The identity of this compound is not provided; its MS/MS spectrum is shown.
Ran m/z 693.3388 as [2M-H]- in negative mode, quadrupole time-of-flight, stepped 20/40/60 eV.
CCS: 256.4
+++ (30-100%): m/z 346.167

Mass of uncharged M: 347.1733
Precursor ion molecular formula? C38H49N2O10-
Determine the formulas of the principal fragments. 346.167 C19H24NO5-
Assignment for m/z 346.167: C19H24NO5-
From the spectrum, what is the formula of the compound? C19H25NO5
Unsaturation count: 8
Functional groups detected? carboxylic acid; amide; methoxy; benzene ring; morpholine
Canonical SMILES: COc1ccc(C2(C(=O)N3CCOC(C(=O)O)C3)CCCCC2)cc1
Name: 4-[1-(4-methoxyphenyl)cyclohexanecarbonyl]morpholine-2-carboxylic acid
